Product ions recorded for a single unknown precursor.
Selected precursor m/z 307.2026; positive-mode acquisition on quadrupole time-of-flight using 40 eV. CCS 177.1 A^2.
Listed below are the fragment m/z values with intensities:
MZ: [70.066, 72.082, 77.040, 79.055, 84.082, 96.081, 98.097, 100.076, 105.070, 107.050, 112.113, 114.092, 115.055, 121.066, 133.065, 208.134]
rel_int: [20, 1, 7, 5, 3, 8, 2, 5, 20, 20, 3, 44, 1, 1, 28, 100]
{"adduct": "[M+H]+", "formula": "C17H26N2O3", "smiles": "CC(C)(NCC(O)COc1ccccc1)C(=O)N1CCCC1"}
